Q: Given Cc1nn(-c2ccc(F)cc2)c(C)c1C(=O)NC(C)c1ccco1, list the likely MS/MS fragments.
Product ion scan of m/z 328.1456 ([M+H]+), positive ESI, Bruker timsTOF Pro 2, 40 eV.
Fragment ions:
strong (>30%): 191.099 217.078 234.104
medium (5-30%): 95.050 135.049 150.072 151.068 189.083
CCS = 182.5
